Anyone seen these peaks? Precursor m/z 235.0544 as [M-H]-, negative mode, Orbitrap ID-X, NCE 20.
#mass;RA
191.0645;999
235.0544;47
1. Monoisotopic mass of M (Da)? 236.0619
2. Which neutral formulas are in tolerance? C11H12N2O2S (-1.2 ppm), C9H6F2N6 (-2.2 ppm), C11H9F5 (-3.2 ppm), C8H10F2N2O4 (+3.4 ppm), C6H12F4N2OS (+4.4 ppm); 10 CHNOPSFCl formulas within 5 ppm
3. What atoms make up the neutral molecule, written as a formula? C11H12N2O2S
4. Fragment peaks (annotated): 191.0645 C10H11N2S-
5. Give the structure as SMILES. c1(C)nc(CC)nc2sc(C(=O)O)c(C)c12
6. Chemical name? 2-ethyl-4,5-dimethylthieno[2,3-d]pyrimidine-6-carboxylic acid
